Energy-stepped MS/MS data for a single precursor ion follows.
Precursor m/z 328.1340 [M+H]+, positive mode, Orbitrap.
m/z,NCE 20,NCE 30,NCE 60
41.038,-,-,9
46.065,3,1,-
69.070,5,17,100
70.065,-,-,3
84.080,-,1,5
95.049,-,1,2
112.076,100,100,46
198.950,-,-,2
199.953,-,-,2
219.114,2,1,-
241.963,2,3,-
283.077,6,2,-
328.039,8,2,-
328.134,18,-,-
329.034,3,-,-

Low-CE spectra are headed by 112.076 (C6H10NO+); high-CE spectra are headed by 69.070 (C5H9+).
{"fragments": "112.076 C6H10NO+; 69.070 C5H9+", "formula": "C14H21N3O4S", "smiles": "CN(C)S(=O)(=O)Nc1cccc(OC(=O)N2CCCCC2)c1"}
